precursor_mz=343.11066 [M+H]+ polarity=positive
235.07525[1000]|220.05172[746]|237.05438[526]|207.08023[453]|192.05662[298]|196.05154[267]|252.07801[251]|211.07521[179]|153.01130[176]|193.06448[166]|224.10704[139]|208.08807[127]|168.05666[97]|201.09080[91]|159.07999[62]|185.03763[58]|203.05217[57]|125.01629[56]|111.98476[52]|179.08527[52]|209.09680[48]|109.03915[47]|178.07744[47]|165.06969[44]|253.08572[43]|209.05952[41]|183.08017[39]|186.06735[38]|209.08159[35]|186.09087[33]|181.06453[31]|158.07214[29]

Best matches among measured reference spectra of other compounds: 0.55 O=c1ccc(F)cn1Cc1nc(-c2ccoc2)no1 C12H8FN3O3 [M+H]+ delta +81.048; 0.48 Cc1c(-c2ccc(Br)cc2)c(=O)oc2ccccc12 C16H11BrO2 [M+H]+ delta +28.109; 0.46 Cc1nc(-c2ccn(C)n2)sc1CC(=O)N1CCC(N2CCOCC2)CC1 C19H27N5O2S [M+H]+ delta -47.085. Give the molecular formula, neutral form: C18H18N2O3S. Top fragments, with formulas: 252.07801 C16H12O3+, 235.07525 C16H11O2+, 224.10704 C15H14NO+, 207.08023 C15H11O+, 153.01130 C6H5N2OS+. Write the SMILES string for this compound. c1cccc2c(OC)ccc(C3NC(=S)NC(C)=C3C(=O)OC)c12. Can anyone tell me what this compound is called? methyl 4-(4-methoxy-1-naphthyl)-6-methyl-2-thioxo-1,2,3,4-tetrahydro-5-pyrimidinecarboxylate. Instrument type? Orbitrap ID-X. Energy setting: 60% (normalized).
